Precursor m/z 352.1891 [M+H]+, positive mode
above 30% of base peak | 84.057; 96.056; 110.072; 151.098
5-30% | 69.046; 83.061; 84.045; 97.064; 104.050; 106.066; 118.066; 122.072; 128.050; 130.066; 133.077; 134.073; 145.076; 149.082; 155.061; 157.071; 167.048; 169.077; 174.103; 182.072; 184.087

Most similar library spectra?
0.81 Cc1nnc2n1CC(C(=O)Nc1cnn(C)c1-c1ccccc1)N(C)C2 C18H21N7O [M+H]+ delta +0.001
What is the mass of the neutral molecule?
351.1808
Formula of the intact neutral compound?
C18H21N7O
Propose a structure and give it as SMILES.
Cc1nnc2n1CC(C(=O)Nc1cn(C)nc1-c1ccccc1)N(C)C2
MS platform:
Bruker timsTOF Pro 2
Collision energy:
60 eV
Collision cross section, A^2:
180.9
